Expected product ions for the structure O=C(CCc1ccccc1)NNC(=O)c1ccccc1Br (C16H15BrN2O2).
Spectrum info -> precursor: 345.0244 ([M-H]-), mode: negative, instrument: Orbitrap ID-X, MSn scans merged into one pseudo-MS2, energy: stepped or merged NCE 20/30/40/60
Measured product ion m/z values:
<peak_mz>41.9983 78.9185 105.0346 133.0406 189.0663 212.9664 345.0241</peak_mz>
<height>15 100 4 17 6 10 18</height>
